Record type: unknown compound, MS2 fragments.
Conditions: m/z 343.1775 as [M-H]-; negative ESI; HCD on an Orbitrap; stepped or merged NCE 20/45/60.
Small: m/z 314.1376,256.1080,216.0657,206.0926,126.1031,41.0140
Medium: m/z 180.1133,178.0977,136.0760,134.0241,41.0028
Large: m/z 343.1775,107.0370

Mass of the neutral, [M-H]- basis: 343.1775 + 1.0073 = 344.1848 Da
My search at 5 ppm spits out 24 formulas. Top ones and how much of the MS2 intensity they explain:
C18H24N4O3 -0.2 ppm, 100%
C13H25ClN8O +2.3 ppm, 100%
C12H25N8O2P +2.8 ppm, 100%
Rather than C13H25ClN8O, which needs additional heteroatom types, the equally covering C18H24N4O3 is selected (-0.2 ppm, RDBE 9).
How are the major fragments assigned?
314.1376 C16H18N4O3-, loss of C2H5
216.0657 C12H10NO3-, loss of C6H13N3
180.1133 C9H14N3O-, loss of C9H9NO2
178.0977 C9H12N3O-, loss of C9H11NO2
136.0760 C8H10NO-, loss of C10H13N3O2
134.0241 C7H4NO2-, loss of C11H19N3O
126.1031 C6H12N3-, loss of C12H11NO3
41.0140 CHN2-, loss of C17H22N2O3
41.0028 C2HO-, loss of C16H22N4O2
The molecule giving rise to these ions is CCOc1ccc(NC(=O)C2CC(=O)NC(N3CCCCC3)=N2)cc1 (C18H24N4O3).
